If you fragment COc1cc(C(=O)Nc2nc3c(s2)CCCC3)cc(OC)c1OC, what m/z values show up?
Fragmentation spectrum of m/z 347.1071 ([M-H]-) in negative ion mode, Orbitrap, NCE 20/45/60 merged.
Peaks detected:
152.040	1.00 C7H8N2S-
347.108	0.70
301.114	0.50
272.073	0.24
177.012	0.20
164.004	0.08 C7H4N2OS-
67.030	0.07
317.059	0.05 C15H13N2O4S-
